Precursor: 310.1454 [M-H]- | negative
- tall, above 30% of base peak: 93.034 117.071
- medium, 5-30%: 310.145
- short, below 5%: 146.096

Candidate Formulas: C14H24F3NOS (-1.3 ppm), C19H21NO3 (+1.7 ppm), C16H22FNO4 (-2.0 ppm), C14H22ClN5O (+4.5 ppm); 29 CHNOPSFCl formulas within 10 ppm
Formula: C19H21NO3
Smiles: O=C(O)c1ccccc1OCCN1CCC(c2ccccc2)C1
Name: 2-[2-(3-phenylpyrrolidin-1-yl)ethoxy]benzoic acid
Instrument: Bruker timsTOF Pro 2
Collision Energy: 20 eV
Ccs: 176.7
